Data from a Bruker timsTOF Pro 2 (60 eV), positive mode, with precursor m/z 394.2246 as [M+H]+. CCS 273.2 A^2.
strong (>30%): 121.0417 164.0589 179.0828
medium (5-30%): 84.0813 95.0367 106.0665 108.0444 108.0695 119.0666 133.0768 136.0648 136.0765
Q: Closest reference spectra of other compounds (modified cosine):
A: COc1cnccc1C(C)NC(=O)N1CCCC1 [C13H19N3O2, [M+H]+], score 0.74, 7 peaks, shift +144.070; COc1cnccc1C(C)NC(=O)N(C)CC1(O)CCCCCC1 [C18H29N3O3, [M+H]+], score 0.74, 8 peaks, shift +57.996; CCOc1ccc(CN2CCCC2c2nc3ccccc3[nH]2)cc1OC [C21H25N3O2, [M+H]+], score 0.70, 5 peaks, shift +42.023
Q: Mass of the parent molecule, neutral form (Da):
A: 393.2165
Q: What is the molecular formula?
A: C22H27N5O2
Q: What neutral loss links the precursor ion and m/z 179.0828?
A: C13H17N3
Q: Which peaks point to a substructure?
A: 84.0813 = tetrahydropyridinium (piperidine type)
Q: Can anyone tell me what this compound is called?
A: N-[1-(3-methoxypyridin-4-yl)ethyl]-4-(2-methyl-1H-1,3-benzodiazol-1-yl)piperidine-1-carboxamide
Q: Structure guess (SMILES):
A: COc1cnccc1C(C)NC(=O)N1CCC(n2c(C)nc3ccccc32)CC1
